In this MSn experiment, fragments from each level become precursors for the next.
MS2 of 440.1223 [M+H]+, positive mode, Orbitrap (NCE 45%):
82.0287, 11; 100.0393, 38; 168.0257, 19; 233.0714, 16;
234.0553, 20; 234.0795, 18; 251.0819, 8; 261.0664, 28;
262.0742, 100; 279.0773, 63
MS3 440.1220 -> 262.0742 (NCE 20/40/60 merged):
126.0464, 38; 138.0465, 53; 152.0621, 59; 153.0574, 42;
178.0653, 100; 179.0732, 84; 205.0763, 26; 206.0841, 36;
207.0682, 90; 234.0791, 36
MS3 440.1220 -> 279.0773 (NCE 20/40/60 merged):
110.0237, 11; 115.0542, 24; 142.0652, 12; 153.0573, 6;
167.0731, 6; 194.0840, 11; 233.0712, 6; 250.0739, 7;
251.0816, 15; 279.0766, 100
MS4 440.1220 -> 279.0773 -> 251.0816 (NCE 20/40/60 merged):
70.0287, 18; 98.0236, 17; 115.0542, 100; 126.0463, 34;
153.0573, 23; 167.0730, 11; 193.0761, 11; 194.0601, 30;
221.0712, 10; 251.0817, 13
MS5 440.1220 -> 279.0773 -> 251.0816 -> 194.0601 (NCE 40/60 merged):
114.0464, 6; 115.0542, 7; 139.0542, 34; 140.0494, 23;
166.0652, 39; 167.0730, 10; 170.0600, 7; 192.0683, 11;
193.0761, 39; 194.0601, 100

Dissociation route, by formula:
C23H17F3N3O3+ -(C7H7F3NO)-> C16H10N2O2+
C23H17F3N3O3+ -(C7H6F3N)-> C16H11N2O3+ -(CO)-> C15H11N2O2+ -(C2H3NO)-> C13H8NO+
- Elemental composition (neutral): C23H16F3N3O3
- Which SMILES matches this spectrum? O=C(Nc1cccc(C(F)(F)F)c1)c1cccc2cc(Oc3cc(CO)ncn3)ccc12
